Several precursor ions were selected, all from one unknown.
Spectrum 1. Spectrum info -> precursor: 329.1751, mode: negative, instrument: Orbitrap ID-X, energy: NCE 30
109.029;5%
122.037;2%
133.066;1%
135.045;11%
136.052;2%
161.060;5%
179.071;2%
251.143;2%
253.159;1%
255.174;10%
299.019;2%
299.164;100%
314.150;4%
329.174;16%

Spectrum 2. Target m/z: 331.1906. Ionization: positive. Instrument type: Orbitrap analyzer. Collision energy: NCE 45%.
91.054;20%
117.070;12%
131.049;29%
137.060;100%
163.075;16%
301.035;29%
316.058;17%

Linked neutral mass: 330.1824 from 329.1751 as [M-H]-; 330.1833 from 331.1906 as [M+H]+
What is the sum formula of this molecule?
C20H26O4
Which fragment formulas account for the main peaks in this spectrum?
from the [M+H]+ precursor, 163.075 C10H11O2+; 137.060 C8H9O2+; 131.049 C9H7O+; 117.070 C9H9+; 91.054 C7H7+
So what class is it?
Phenylpropanoids and polyketides > Diarylheptanoids > Linear diarylheptanoids
What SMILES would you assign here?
COc1cc(CCC(O)CC(O)CCc2ccccc2)ccc1O
Identity:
1-(4-hydroxy-3-methoxyphenyl)-7-phenylheptane-3,5-diol
